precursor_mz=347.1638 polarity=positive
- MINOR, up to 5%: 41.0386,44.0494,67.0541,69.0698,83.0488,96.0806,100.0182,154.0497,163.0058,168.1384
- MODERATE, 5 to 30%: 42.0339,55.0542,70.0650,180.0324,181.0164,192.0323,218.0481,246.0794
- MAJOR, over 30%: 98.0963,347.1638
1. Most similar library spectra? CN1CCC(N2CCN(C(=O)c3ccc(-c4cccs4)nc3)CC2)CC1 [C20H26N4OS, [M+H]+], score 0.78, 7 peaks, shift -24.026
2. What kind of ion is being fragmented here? [M+H]+
3. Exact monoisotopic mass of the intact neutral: 346.1560
4. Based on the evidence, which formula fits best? C18H23ClN4O
5. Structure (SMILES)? c1nc2nc(NC3CCN(CC4CCOC4)CC3)ccc2cc1Cl
6. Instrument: Orbitrap ID-X, MSn scans merged into one pseudo-MS2
7. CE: NCE 20/40/45/60 merged
